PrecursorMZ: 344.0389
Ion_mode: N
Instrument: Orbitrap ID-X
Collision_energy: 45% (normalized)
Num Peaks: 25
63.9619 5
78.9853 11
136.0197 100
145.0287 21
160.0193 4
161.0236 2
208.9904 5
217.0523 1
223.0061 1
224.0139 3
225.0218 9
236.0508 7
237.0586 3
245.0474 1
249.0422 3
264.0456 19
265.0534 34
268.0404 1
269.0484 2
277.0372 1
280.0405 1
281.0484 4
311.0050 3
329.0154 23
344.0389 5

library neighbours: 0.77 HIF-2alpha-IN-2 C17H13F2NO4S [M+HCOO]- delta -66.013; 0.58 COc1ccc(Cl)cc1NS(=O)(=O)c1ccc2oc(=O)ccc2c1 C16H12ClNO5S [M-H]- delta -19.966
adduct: [M-H]-
candidate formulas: C10H7ClF3N9 (-0.9 ppm), C9H17Cl2F4N3S (+1.6 ppm), C17H12FNO4S (-2.7 ppm), C11H11F4NO7 (-2.9 ppm), C8H14F2N5O4PS (-3.0 ppm); 53 CHNOPSFCl formulas within 5 ppm
formula: C17H12FNO4S
fragments: 329.0154 C16H8FNO4S-, 265.0534 C16H8FNO2-, 264.0456 C16H7FNO2-, 236.0508 C15H7FNO-, 225.0218 C10H9O4S-, 145.0287 C9H5O2-, 78.9853 CH3O2S-, 63.9619 O2S-
smiles: CS(=O)(=O)c1ccc(Oc2cc(F)cc(C#N)c2)c2c1C(=O)CC2
